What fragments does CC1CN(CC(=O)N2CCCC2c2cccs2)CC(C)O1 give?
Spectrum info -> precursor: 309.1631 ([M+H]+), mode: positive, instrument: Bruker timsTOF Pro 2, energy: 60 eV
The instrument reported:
70.065   72 = C4H8N+
71.073   24 = C4H9N+
84.081   27 = C5H10N+
85.089   18 = C5H11N+
86.060   17 = C4H8NO+
95.073   12 = C6H9N+
110.097   43 = C7H12N+
128.108   100 = C7H14NO+
